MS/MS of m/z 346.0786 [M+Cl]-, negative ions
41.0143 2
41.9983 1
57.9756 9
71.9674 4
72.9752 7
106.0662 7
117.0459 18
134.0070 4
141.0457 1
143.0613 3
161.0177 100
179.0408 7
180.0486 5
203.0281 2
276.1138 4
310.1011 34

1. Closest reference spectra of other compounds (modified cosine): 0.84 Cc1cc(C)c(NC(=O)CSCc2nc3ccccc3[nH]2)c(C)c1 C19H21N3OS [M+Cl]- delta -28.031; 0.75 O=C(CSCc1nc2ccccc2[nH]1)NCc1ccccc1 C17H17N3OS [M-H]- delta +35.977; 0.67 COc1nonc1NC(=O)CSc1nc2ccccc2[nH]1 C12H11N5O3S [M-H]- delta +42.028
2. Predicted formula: C17H17N3OS
3. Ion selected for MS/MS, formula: C17H17ClN3OS-
4. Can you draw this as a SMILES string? Cc1ccc(NC(=O)CSCc2nc3ccccc3[nH]2)cc1
5. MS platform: Orbitrap ID-X, MSn scans merged into one pseudo-MS2
6. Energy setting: NCE 15/20/40/60 merged
